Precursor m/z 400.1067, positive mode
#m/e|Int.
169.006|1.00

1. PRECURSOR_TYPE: [M+H]+
2. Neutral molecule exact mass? 399.0986
3. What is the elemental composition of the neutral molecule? C20H18ClN3O4
4. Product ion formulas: 169.006 C8H6ClO2+
5. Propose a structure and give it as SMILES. COc1ccc(C(=O)N2CCOCC2c2nc(-c3ccccc3)no2)cc1Cl
6. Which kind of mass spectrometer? Bruker timsTOF Pro 2
7. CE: 20 eV
8. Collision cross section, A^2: 196.8
